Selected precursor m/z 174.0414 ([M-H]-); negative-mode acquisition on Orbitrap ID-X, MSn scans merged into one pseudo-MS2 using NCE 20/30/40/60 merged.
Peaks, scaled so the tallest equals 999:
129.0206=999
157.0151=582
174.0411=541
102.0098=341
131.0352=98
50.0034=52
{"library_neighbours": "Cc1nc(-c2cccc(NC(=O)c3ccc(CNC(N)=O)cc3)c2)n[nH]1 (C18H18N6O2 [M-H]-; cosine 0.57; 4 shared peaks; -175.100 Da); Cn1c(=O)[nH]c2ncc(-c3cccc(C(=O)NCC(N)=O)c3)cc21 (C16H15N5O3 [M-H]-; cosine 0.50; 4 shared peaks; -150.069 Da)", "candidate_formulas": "C7H13NS2 (-1.5 ppm), C6H9NO5 (+3.5 ppm), C7H5N5O (-4.2 ppm)", "formula": "C7H5N5O", "fragments": "157.0151 C7HN4O-, 129.0206 C6HN4-, 102.0098 C5N3-", "neutral_losses": "H3N (ammonia) to 157.0151", "class": "Organoheterocyclic compounds > Pyrrolopyrimidines", "np_class": "Alkaloids / Pseudoalkaloids", "smiles": "c1[nH]c2[nH]c(N)nc(=O)c2c1C#N", "name": "2-AMINO-4-OXO-4,7-DIHYDRO-3H-PYRROLO[2,3-D]PYRIMIDINE-5-CARBONITRILE", "reported_from": "Streptomyces qinglanensis, Escherichia coli"}
